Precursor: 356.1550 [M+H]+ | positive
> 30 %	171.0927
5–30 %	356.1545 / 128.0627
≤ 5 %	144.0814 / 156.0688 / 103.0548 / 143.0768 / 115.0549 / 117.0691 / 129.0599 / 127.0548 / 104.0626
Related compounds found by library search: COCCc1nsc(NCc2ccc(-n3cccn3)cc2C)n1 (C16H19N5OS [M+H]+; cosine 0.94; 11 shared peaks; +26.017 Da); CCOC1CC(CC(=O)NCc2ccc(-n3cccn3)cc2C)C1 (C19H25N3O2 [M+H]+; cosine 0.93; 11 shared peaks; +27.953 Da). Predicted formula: C18H21N5OS. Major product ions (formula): 171.0927 C11H11N2+. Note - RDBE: 11. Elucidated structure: Cc1cc(-n2cccn2)ccc1CNc1nc(C2CCOCC2)ns1. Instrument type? Bruker timsTOF Pro 2. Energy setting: 20/40/60 eV combined. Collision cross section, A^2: 175.7.
